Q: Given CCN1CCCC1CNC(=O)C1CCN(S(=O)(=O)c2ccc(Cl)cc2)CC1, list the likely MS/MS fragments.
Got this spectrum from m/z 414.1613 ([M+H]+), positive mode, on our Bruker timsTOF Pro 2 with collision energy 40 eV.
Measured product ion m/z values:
{414.162,433  286.031,25  258.035,92  203.989,83  174.962,36  129.139,22  112.112,1000  98.097,53  84.081,101}
CCS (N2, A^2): 191.6
